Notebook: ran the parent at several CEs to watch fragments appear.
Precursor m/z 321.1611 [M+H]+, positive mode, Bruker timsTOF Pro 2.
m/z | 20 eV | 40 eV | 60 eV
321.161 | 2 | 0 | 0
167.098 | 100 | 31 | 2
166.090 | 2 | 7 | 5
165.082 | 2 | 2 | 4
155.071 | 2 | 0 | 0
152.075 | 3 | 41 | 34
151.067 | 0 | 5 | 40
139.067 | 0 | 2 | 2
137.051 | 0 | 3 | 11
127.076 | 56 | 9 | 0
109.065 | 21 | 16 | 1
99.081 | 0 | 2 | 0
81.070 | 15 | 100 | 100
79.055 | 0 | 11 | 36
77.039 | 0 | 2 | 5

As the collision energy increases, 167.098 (C9H12FN2+) gives way to 81.070 (C6H9+) as the dominant ion.
Major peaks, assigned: 167.098 C9H12FN2+; 152.075 C8H9FN2+; 151.067 C8H8FN2+; 137.051 C7H6FN2+; 127.076 C7H11O2+; 109.065 C7H9O+; 81.070 C6H9+; 79.055 C6H7+. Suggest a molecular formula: C17H21FN2O3. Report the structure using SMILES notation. CN1CCN(C(=O)C2CCC(C(=O)O)CC2)c2ccc(F)cc21.
